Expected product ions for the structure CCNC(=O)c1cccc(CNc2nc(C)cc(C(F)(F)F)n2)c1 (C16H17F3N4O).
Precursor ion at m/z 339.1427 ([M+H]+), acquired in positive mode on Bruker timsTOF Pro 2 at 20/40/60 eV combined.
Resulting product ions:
mass      I(rel)    annotation
=============================
339.1430  1.000     C16H18F3N4O+
294.0854  0.469     C14H11F3N3O+
266.0903  0.030     C13H11F3N3+
251.0934  0.042     C14H11N4O+
190.0596  0.156     C7H7F3N3+
162.0923  0.224     C10H12NO+
150.0924  0.028     C9H12NO+
119.0500  0.738     C8H7O+
91.0547   0.454     C7H7+
CCS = 175.6
